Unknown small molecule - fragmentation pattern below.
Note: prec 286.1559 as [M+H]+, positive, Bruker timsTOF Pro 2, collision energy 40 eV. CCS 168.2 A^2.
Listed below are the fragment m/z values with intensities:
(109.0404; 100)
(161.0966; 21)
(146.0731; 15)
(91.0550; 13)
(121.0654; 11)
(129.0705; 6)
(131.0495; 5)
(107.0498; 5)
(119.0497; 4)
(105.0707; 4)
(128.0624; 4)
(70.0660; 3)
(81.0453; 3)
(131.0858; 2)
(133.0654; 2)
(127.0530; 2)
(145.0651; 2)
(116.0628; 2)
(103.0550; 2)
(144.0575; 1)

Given [M+H]+, one obtains M = 286.1559 - 1.0073 = 285.1486 Da.
My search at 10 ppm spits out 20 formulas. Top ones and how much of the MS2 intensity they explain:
C13H20FN3O3 -0.9 ppm, 94%
C16H19N3O2 +3.1 ppm, 99%
C11H20ClN7 +6.1 ppm, 94%
C9H16FN9O +8.6 ppm, 99%
Result: C16H19N3O2 (+3.1 ppm, RDBE 9). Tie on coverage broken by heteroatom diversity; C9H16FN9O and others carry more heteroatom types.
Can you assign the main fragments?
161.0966 C11H13O+, loss of C5H7N3O
146.0731 C8H8N3+, loss of C8H12O2
121.0654 C8H9O+, loss of C8H11N3O
109.0404 C5H5N2O+, loss of C11H15NO
91.0550 C7H7+, loss of C9H13N3O2; benzyl/tropylium
The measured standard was 4-[2-(4-methoxyphenyl)pyrrolidine-1-carbonyl]-5-methyl-1H-imidazole (C16H19N3O2), SMILES COc1ccc(C2CCCN2C(=O)c2nc[nH]c2C)cc1.
